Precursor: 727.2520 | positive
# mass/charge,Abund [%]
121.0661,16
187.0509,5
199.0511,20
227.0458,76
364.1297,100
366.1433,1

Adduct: [2M+H]+
Formula: C20H17N3O4
Fragments: 364.1297 C20H18N3O4+, 227.0458 C12H7N2O3+, 199.0511 C11H7N2O2+, 187.0509 C10H7N2O2+, 121.0661 C8H9O+
Rdbe: 14
Smiles: COc1cccc(CNC(=O)Cn2cnc3c(oc4ccccc43)c2=O)c1
Instrument: Bruker timsTOF Pro 2
Collision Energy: 20/40/60 eV combined
Ccs: 248.7
